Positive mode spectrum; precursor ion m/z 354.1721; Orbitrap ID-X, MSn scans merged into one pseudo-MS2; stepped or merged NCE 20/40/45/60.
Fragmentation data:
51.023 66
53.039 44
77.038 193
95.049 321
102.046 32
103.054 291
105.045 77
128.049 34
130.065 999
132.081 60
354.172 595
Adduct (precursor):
[M+H]+
What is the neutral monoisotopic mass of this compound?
353.1652
Molecular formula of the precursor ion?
C19H21FN5O+
Major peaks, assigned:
130.065 C9H8N+; 95.049 C6H7O+; 77.038 C6H5+
What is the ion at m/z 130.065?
C9H8N+
If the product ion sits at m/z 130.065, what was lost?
C10H13FN4O
Anything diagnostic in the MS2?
77.038 = phenyl
Formula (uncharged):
C19H20FN5O
Degrees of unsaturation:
12
Which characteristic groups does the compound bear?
amide; benzene ring; indole; piperazine; pyrimidine; aryl fluoride
Predicted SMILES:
Cc1ncnc(N2CCN(C(=O)Cn3ccc4ccccc43)CC2)c1F
